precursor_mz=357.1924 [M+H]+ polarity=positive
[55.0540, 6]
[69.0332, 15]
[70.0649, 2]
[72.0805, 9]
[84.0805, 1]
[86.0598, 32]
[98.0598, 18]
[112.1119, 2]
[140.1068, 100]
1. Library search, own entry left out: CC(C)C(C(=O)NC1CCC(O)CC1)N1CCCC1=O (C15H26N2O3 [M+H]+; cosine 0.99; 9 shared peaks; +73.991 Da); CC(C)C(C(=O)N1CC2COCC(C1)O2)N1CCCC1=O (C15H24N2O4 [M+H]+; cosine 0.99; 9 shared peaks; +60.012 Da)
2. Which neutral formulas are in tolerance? C19H24N4O3 (+0.8 ppm), C17H26F2N4S (+1.4 ppm), C11H28N6O5S (+2.6 ppm), C16H31ClF2N2S (-3.7 ppm), C15H32O7S (-4.9 ppm); 25 CHNOPSFCl formulas within 5 ppm
3. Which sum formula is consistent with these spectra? C19H24N4O3
4. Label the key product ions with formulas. 140.1068 C8H14NO+, 98.0598 C5H8NO+, 86.0598 C4H8NO+
5. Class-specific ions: 72.0805 = valine immonium, 70.0649 = pyrrolinium (proline/pyrrolidine immonium)
6. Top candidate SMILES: COc1ccccc1-c1cc(NC(=O)C(C(C)C)N2CCCC2=O)n[nH]1
7. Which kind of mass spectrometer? Orbitrap ID-X
8. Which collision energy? 60% (normalized)
